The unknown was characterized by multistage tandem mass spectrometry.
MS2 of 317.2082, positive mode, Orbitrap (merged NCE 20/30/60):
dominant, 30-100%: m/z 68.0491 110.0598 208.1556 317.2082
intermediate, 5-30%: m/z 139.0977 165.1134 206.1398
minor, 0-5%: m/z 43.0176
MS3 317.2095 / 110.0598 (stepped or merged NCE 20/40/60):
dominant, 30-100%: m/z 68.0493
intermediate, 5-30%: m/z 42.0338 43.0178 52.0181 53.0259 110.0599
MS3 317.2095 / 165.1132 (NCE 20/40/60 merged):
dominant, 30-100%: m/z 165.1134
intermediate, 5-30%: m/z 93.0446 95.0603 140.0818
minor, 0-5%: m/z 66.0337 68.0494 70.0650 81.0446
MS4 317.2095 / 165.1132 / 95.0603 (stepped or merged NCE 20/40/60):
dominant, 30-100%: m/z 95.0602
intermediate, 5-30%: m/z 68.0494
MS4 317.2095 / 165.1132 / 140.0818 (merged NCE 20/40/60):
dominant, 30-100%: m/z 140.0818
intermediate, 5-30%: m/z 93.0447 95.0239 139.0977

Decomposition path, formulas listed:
C16H25N6O+, minus C10H17N5 gives C6H8NO+
C16H25N6O+, minus C8H12N2O gives C8H13N4+, minus C3H6N2 gives C5H7N2+
Note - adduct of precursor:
[M+H]+
Which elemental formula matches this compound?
C16H24N6O
What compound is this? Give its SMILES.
Cc1noc(C)c1CN1CCN(c2nccc(N(C)C)n2)CC1
